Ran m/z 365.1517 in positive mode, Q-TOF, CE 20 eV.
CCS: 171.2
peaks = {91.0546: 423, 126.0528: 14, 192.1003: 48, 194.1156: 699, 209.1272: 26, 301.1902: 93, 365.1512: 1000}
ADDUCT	[M+H]+
FORMULA	C16H23F3N2O2S
SMILES	CC(NS(=O)(=O)Cc1ccccc1)C1CCN(CC(F)(F)F)CC1
